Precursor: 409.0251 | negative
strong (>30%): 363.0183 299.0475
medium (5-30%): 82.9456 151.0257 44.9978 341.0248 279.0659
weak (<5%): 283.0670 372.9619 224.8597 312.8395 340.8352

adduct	[M+HCOO]-
formula	C12H20Cl4N2O2
groups	amide, long alkyl chain
smiles	O=C(NCCCCCCCCNC(=O)C(Cl)Cl)C(Cl)Cl
instrument	Orbitrap ID-X
collision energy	stepped or merged NCE 15/20/60
